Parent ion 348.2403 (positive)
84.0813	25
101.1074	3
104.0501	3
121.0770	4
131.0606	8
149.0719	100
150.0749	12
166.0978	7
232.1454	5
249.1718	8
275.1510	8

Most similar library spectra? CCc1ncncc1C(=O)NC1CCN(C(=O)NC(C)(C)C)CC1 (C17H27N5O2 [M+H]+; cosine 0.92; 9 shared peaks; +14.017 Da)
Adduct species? [M+H]+
Determine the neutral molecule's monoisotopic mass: 347.2321
Formulas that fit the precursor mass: C18H29N5O2 (+2.6 ppm), C18H37NOS2 (+3.9 ppm), C15H30F5N3 (-8.5 ppm); 13 CHNOPSFCl formulas within 10 ppm
Write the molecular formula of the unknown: C18H29N5O2
Which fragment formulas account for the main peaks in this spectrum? 275.1510 C14H19N4O2+; 249.1718 C13H21N4O+; 149.0719 C8H9N2O+; 131.0606 C8H7N2+; 84.0813 C5H10N+
Known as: N-[1-(tert-butylcarbamoyl)piperidin-4-yl]-4-(propan-2-yl)pyrimidine-5-carboxamide
SMILES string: CC(C)c1ncncc1C(=O)NC1CCN(C(=O)NC(C)(C)C)CC1
Which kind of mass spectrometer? Bruker timsTOF Pro 2
Collision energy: 40 eV
CCS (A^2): 188.9
